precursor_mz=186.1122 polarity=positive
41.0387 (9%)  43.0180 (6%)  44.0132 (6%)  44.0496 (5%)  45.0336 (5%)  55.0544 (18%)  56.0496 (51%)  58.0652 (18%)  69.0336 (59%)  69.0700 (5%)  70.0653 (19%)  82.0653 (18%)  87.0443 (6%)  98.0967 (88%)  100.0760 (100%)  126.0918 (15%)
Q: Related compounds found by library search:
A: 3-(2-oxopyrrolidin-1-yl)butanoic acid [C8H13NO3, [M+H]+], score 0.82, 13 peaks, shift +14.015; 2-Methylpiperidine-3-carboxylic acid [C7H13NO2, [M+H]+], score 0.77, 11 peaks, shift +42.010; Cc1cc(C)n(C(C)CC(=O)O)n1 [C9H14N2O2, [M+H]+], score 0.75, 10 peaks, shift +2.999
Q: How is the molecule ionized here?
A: [M+H]+
Q: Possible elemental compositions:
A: C9H15NO3 (-1.5 ppm)
Q: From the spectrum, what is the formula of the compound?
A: C9H15NO3
Q: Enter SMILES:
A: CC(CC(=O)O)N1CCCCC1=O
Q: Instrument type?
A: Orbitrap ID-X
Q: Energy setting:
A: NCE 60
